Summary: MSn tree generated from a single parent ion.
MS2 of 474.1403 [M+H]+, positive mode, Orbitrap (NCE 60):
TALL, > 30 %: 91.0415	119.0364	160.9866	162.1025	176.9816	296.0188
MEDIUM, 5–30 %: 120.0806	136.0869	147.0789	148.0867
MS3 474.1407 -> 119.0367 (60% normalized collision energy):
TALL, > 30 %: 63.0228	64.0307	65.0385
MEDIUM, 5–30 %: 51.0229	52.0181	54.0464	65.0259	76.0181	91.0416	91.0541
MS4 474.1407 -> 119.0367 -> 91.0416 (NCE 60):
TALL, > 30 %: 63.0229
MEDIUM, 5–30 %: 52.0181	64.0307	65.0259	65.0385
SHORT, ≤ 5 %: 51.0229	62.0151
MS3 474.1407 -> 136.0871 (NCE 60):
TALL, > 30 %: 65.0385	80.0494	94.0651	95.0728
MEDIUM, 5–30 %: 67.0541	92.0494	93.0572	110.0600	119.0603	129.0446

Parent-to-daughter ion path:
C22H22F2N5O3S+ -(C15H12F2N2O3S)-> C7H10N3+
{"formula": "C22H21F2N5O3S", "smiles": "Nc1nccc(C2CCCN(C(=O)c3cccc(NS(=O)(=O)c4ccc(F)c(F)c4)c3)C2)n1"}
